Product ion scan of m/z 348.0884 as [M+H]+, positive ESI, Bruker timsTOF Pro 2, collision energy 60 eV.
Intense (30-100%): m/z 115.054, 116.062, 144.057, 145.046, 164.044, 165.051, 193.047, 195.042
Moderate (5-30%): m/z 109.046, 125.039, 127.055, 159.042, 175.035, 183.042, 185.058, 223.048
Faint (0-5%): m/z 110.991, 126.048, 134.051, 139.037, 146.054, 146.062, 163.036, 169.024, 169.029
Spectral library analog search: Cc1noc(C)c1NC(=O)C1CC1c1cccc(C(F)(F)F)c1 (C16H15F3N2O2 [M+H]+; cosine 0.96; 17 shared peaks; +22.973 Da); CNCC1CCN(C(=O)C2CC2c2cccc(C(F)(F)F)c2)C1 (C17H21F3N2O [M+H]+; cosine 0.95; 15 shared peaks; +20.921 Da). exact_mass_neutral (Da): 347.0803. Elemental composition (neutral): C15H16F3NO3S. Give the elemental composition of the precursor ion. C15H17F3NO3S+. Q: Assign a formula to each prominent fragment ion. 195.042 C11H6F3+; 165.051 C10H7F2+; 164.044 C10H6F2+; 159.042 C8H6F3+; 144.057 C10H8O+; 127.055 C10H7+; 116.062 C9H8+; 115.054 C9H7+. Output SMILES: O=C(NC1CCS(=O)(=O)C1)C1CC1c1cccc(C(F)(F)F)c1.
